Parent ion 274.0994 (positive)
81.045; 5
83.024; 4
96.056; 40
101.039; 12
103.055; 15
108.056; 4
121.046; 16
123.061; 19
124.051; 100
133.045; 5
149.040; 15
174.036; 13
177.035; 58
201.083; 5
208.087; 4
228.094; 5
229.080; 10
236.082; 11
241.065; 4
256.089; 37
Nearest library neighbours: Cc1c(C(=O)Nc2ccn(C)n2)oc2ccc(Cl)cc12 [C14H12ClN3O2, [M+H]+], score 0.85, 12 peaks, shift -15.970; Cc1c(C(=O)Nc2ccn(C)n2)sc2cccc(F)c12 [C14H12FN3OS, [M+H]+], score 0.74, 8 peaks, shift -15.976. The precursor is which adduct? [M+H]+. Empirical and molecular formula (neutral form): C14H12FN3O2. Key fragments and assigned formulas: 256.089 C14H11FN3O+, 177.035 C10H6FO2+, 174.036 C10H5FNO+, 149.040 C9H6FO+, 123.061 C8H8F+, 121.046 C8H6F+, 103.055 C8H7+, 96.056 C4H6N3+. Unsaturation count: 10. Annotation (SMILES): c1(NC(=O)c2oc3ccc(F)cc3c2C)ccn(C)n1. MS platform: Bruker timsTOF Pro 2. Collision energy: 40 eV. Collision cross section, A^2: 161.3.
